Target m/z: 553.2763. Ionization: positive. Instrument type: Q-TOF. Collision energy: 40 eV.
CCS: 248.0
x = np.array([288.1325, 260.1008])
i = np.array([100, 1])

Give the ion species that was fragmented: [2M+Na]+. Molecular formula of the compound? C13H19N3O3. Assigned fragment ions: 288.1325 C13H19N3NaO3+. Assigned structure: CCOC(=O)c1cn(C)nc1NC(=O)C1CC1(C)C.
